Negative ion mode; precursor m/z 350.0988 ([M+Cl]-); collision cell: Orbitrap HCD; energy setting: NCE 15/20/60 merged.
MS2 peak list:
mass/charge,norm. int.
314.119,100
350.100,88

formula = C18H21NO2S
